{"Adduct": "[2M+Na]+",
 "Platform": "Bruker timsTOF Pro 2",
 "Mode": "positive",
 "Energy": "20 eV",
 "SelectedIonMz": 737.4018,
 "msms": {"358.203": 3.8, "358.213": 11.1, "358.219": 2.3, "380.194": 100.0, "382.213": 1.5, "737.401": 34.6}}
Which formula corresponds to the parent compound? C20H27N3O3. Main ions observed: 380.194 C20H27N3NaO3+. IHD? 9.
